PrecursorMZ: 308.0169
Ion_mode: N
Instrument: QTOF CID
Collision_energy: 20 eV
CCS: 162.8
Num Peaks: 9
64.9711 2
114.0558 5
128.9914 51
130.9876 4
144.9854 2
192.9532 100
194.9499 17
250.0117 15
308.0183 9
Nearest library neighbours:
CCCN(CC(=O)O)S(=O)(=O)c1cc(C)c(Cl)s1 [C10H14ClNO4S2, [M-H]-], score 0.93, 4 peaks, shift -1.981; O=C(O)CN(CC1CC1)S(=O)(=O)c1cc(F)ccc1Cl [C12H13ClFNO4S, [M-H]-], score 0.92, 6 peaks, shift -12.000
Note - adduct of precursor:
[M-H]-
neutral_monoisotopic_mass:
309.0238
Possible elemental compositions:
C11H13ClFNO4S (+1.3 ppm), C14H6F3NO4 (-2.3 ppm), C8H12Cl2F3N3O2 (-5.5 ppm), C12H14ClF2NS2 (+5.7 ppm); 75 CHNOPSFCl formulas within 10 ppm
Neutral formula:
C11H13ClFNO4S
Assigned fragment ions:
250.0117 C9H10ClFNO2S-; 192.9532 C6H3ClFO2S-; 128.9914 C6H3ClF-; 114.0558 C5H8NO2-
Precursor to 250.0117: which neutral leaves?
C2H2O2
What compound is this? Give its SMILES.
CCCN(CC(=O)O)S(=O)(=O)c1cc(F)ccc1Cl
Exam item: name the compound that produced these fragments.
2-(N-propyl-2-chloro-5-fluorobenzenesulfonamido)acetic acid
